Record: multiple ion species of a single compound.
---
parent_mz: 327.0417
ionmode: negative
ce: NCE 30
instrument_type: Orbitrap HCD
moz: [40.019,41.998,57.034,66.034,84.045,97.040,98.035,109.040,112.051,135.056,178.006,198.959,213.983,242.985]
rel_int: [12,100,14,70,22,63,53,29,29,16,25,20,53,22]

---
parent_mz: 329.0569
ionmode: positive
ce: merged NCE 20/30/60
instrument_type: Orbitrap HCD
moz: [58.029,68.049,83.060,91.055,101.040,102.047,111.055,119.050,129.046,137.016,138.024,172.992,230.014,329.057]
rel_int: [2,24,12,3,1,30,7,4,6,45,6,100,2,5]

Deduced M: 328.0490 from 327.0417 as [M-H]-, 328.0496 from 329.0569 as [M+H]+.
formula	C13H14Cl2N4O2
fragments	from the [M+H]+ precursor, 138.024 C8H7Cl+, 137.016 C8H6Cl+, 102.047 C8H6+, 68.049 C4H6N+
smiles	n1nc(CO)cn1CC(=O)NC(C)c1ccc(Cl)cc1Cl
